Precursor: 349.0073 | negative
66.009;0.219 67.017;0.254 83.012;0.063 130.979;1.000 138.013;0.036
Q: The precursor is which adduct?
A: [M-H]-
Q: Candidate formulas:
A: C19H8FO4P (+0.4 ppm), C13H10N4O4S2 (+0.7 ppm), C19H11O3PS (-5.9 ppm); 144 CHNOPSFCl formulas within 10 ppm
Q: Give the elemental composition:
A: C13H10N4O4S2
Q: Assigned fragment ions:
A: 66.009 C2N3-
Q: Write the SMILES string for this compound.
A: O=S(=O)(Cc1csc(-c2ccc3c(c2)OCO3)n1)c1nnc[nH]1
Q: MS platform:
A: Bruker timsTOF Pro 2
Q: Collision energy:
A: 40 eV
Q: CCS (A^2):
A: 192.0
